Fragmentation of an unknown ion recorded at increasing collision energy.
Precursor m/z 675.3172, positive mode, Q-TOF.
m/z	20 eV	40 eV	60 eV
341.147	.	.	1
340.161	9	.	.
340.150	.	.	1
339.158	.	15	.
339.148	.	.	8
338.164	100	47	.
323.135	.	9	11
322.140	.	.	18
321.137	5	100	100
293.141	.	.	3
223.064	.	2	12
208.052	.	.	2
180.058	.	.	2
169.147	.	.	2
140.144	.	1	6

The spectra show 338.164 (C17H25ClN3O2+) as the strongest signal at low energy, with 321.137 (C17H22ClN2O2+) taking its place at high energy.
adduct	[2M+H]+
fragments	338.164 C17H25ClN3O2+, 321.137 C17H22ClN2O2+, 223.064 C11H12ClN2O+
formula	C17H24ClN3O2
smiles	CC(C)(C)CN1CCCC(Nc2ccc(Cl)c(C(N)=O)c2)C1=O
name	2-chloro-5-{[1-(2,2-dimethylpropyl)-2-oxopiperidin-3-yl]amino}benzamide
